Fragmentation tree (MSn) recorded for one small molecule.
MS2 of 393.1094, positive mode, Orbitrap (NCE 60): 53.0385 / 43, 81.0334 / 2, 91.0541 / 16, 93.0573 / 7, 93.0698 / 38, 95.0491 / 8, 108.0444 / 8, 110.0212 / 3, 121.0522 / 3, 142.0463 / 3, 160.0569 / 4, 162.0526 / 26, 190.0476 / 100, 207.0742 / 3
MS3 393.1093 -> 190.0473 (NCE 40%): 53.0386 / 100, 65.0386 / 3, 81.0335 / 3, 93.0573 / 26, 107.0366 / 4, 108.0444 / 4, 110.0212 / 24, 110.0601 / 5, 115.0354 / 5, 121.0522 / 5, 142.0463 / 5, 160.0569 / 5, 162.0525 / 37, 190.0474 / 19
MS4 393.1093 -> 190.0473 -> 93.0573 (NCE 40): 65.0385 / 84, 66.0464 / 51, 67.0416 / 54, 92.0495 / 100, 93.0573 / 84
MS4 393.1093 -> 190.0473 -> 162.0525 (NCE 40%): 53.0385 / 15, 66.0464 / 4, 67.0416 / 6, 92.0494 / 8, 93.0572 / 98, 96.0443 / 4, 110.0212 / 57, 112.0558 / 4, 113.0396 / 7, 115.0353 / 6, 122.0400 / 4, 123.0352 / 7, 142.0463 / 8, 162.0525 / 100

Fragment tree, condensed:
C16H20F3N2O4S+ -(C8H13NO3S)-> C8H7F3NO+ -(C2F3O)-> C6H7N+
C16H20F3N2O4S+ -(C8H13NO3S)-> C8H7F3NO+ -(CO)-> C7H7F3N+
adduct: [M+H]+
formula: C16H19F3N2O4S
smiles: O=C(NCc1ccc(OCC(F)(F)F)nc1)C1CC12CCS(=O)(=O)CC2
